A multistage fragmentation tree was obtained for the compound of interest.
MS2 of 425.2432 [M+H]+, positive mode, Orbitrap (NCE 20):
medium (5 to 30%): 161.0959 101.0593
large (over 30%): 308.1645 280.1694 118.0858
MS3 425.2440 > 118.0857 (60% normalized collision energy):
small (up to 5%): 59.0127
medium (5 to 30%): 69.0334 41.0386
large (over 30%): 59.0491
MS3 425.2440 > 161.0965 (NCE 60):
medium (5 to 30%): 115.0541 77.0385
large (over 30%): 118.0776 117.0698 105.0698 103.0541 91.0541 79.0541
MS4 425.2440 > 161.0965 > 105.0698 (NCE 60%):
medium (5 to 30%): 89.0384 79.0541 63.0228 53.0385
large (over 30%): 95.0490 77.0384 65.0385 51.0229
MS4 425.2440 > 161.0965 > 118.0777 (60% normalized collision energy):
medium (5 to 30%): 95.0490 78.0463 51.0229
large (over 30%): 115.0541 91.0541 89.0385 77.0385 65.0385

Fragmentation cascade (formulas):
C25H33N2O4+ -(C20H21NO2)-> C5H12NO2+
C25H33N2O4+ -(C14H20N2O3)-> C11H13O+ -(C3H4O)-> C8H9+
C25H33N2O4+ -(C14H20N2O3)-> C11H13O+ -(C2H3O)-> C9H10+
Formula: C25H32N2O4
Smiles: C(CCNC(=O)C(Cc1ccccc1)NC(=O)c1ccc(C(C)(C)C)cc1)C(=O)OC
